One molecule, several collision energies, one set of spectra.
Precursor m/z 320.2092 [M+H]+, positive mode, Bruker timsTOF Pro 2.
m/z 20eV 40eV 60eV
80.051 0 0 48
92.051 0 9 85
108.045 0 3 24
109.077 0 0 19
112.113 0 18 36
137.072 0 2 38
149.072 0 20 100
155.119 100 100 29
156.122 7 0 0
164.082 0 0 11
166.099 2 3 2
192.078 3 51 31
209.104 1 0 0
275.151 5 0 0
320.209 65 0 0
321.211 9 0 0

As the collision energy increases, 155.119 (C8H15N2O+) gives way to 149.072 (C8H9N2O+) as the dominant ion.
FRAGMENTS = 192.078 C9H10N3O2+; 164.082 C8H10N3O+; 155.119 C8H15N2O+; 149.072 C8H9N2O+; 137.072 C7H9N2O+; 112.113 C7H14N+; 109.077 C6H9N2+; 108.045 C6H6NO+
FORMULA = C16H25N5O2
SMILES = CN(C)C1CCC(NC(=O)N2CCc3c(ncn(C)c3=O)C2)C1
